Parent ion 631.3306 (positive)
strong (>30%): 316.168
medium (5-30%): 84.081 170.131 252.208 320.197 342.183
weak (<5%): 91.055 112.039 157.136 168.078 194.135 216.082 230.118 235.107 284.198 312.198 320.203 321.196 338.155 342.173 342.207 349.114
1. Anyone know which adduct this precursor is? [2M+H]+
2. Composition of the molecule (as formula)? C14H25N3O3S
3. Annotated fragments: 316.168 C14H26N3O3S+; 170.131 C8H16N3O+; 91.055 C7H7+; 84.081 C5H10N+
4. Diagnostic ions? 84.081 = tetrahydropyridinium (piperidine type)
5. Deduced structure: CC(CS(=O)(=O)N1CCCC(N2CCNC2=O)C1)C1CC1
6. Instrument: Bruker timsTOF Pro 2
7. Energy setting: 20/40/60 eV combined
8. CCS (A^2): 253.9
